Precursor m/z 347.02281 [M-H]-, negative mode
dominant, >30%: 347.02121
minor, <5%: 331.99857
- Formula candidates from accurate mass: C14H14F2O4S2 (-0.2 ppm), C19H9ClN2O3 (-0.2 ppm), C16H12O7S (-0.8 ppm), C13H9F4N2O3P (+4.0 ppm); 68 CHNOPSFCl formulas within 5 ppm
- Formula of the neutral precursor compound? C16H12O7S
- Present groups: phenol, methoxy, sulfonic acid, benzene ring
- What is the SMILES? COc1ccc(-c2coc3cc(O)ccc3c2=O)cc1S(=O)(=O)O
- MS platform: Orbitrap ID-X
- Which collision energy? NCE 20
